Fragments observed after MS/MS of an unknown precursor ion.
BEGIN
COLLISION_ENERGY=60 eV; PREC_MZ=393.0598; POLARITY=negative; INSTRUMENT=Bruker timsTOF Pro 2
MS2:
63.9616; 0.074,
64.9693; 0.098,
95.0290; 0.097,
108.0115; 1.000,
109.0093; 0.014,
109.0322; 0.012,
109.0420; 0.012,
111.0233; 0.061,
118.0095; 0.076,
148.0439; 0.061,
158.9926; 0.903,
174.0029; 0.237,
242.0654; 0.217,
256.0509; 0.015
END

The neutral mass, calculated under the [M-H]- assumption, is 393.0598 + 1.0073 = 394.0671 Da.
Filtering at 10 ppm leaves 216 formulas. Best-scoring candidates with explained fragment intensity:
C12H13F3N6O4S -0.1 ppm, 100%
C18H20ClN2O2PS -0.2 ppm, 100%
C14H19FN2O6S2 +0.6 ppm, 100%
C13H17F2N4O4PS -1.4 ppm, 100%
The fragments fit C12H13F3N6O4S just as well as C14H19FN2O6S2, but the true formula is C14H19FN2O6S2 (+0.6 ppm, RDBE 6).
Assign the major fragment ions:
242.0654 C11H13FNO2S-, loss of C3H5NO4S
174.0029 C6H5FNO2S-, loss of C8H13NO4S
158.9926 C6H4FO2S-, loss of C8H14N2O4S
148.0439 C5H10NO2S-, loss of C9H8FNO4S
108.0115 C2H6NO2S-, loss of C12H12FNO4S
64.9693 HO2S-, loss of C14H17FN2O4S
63.9616 O2S-, loss of C14H18FN2O4S
Annotation: CN(C)S(=O)(=O)C1CCCN(S(=O)(=O)c2cc(F)cc(C(=O)O)c2)C1, C14H19FN2O6S2
